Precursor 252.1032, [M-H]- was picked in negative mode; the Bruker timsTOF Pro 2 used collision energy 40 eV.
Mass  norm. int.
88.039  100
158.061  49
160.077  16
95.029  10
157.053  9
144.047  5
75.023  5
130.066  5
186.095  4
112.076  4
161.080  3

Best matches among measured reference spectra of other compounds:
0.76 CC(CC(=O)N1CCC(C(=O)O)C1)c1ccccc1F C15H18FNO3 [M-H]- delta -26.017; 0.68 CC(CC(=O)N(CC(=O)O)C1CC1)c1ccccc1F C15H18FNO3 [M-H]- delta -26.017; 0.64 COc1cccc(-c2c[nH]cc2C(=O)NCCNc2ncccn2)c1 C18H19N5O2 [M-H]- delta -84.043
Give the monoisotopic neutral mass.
253.1114
Formulas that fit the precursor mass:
C16H15NO2 (+0.8 ppm), C11H18F3NS (-2.9 ppm), C13H16FNO3 (-3.7 ppm), C6H16FN7OS (-6.4 ppm); 17 CHNOPSFCl formulas within 10 ppm
Which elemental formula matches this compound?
C13H16FNO3
Major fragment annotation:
160.077 C10H10NO-, 158.061 C10H8NO-, 95.029 C6H4F-, 88.039 C3H6NO2-, 75.023 C6H3-
Putative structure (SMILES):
CC(Cc1ccccc1F)C(=O)NC(C)C(=O)O
Give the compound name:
(2R)-2-{2-[(2-fluorophenyl)methyl]propanamido}propanoic acid
